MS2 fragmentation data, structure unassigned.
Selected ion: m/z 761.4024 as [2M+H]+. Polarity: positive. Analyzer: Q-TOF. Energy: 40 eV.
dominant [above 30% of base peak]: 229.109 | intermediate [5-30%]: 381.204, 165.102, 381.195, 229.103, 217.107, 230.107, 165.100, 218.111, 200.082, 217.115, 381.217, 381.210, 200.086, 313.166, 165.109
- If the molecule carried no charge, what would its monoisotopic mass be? 380.1961
- Composition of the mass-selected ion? C40H49N12O4+
- Give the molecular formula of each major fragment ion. 381.204 C20H25N6O2+; 229.109 C12H13N4O+; 217.107 C11H13N4O+; 200.082 C11H10N3O+; 165.102 C9H13N2O+
- Which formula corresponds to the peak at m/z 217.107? C11H13N4O+
- State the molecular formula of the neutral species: C20H24N6O2
- Calculate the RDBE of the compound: 12
- What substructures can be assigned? amide; pyridine; pyrazole
- Assigned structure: CCc1c(C(=O)NCC2CCCOC2c2cn[nH]c2)cnn1-c1ccccn1
